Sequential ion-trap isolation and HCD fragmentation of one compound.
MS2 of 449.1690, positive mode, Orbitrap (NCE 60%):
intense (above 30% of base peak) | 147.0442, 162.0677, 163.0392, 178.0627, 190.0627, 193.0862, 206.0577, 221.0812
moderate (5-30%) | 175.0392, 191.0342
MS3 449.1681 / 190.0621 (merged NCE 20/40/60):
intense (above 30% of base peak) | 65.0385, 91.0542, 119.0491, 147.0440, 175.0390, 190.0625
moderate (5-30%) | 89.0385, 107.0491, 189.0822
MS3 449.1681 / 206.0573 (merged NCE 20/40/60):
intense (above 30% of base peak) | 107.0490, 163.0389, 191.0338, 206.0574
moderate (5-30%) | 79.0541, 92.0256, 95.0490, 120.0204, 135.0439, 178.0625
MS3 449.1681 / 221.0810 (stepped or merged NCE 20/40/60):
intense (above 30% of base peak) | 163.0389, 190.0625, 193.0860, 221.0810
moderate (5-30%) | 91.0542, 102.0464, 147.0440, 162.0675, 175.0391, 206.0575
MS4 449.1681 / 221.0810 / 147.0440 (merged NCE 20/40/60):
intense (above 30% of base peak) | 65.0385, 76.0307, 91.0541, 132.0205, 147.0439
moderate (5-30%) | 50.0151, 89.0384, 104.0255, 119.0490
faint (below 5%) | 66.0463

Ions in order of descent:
C23H24F3N2O4+, minus C12H14F3N2O gives C11H10O3+
C23H24F3N2O4+, minus C12H14F3N2 gives C11H10O4+
C23H24F3N2O4+, minus C11H11F3N2 gives C12H13O4+, minus C3H6O2 gives C9H7O2+
1. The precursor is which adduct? [M+H]+
2. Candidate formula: C23H23F3N2O4
3. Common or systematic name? TG6-10-1
4. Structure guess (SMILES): COc1cc(C=CC(=O)NCCn2c(C(F)(F)F)cc3ccccc32)cc(OC)c1OC
